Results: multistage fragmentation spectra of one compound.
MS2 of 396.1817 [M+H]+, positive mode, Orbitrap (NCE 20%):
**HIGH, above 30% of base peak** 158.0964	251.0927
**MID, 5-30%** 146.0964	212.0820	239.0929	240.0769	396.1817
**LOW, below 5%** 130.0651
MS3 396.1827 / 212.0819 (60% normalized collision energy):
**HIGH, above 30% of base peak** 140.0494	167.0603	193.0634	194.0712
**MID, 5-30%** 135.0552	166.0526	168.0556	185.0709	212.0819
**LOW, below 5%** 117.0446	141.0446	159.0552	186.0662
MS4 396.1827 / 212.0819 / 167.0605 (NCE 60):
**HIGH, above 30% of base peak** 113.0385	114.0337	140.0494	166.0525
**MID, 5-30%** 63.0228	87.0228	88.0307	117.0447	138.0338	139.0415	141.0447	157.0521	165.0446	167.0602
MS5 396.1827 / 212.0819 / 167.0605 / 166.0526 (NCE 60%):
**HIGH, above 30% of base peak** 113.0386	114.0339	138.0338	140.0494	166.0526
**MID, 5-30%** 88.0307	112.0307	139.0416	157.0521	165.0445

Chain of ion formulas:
C24H22N5O+, minus C12H12N2 gives C12H10N3O+, minus CH3NO gives C11H7N2+, minus H gives C11H6N2+
What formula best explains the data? C24H21N5O
Report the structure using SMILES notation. O=C(c1cc(-c2cnc3[nH]ccc3c2)ccn1)N1CC2(CCC2)C1c1cccnc1
